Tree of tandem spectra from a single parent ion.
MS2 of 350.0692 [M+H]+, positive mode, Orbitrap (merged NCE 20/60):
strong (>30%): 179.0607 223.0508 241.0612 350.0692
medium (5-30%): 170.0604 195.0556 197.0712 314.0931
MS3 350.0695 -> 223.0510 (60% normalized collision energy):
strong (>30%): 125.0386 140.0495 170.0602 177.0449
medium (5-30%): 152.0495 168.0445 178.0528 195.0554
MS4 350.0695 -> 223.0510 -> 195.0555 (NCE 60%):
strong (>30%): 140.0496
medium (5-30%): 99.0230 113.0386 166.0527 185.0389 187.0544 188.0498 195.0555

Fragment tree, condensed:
C19H13ClN3O2+ -(C6H6ClN)-> C13H7N2O2+ -(CO)-> C12H7N2O+
- So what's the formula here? C19H12ClN3O2
- What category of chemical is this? Organoheterocyclic compounds > Diazanaphthalenes > Naphthyridines
- Tentative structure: O=C(O)c1ccc2c(c1)nc(Nc1cccc(Cl)c1)c1ccncc12
- Identify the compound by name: Silmitasertib
